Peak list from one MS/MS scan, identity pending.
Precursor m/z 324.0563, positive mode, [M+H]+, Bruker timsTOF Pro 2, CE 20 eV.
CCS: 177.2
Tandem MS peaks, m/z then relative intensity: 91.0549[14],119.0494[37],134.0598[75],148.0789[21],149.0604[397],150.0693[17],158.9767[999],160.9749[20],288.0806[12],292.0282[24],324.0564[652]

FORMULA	C16H15Cl2NO2
SMILES	COCc1cccc(C(=O)NCc2ccc(Cl)cc2Cl)c1
